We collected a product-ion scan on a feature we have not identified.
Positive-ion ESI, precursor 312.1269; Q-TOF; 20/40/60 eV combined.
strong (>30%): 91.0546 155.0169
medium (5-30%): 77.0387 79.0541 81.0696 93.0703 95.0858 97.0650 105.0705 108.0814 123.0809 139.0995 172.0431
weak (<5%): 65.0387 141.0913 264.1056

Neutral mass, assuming [M+H]+: 312.1269 - 1.0073 = 311.1196 Da.
Accurate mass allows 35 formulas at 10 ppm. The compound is C15H21NO4S (+1.6 ppm, 6 rings plus double bonds).
The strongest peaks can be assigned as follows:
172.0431 C7H10NO2S+, loss of C8H12O2
155.0169 C7H7O2S+, loss of C8H15NO2
123.0809 C8H11O+, loss of C7H11NO3S
93.0703 C7H9+, loss of C8H13NO4S
91.0546 C7H7+, loss of C8H15NO4S
Fragmentation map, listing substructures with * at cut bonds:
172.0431 *NS(=O)(=O)c1cccc(C)c1
155.0169 *S(=O)(=O)c1cccc(C)c1
123.0809 *C1CC(*)C12CCOCC2
93.0703 *c1cccc(C)c1
We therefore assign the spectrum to Cc1cccc(S(=O)(=O)NC2CC(O)C23CCOCC3)c1, a compound of formula C15H21NO4S.
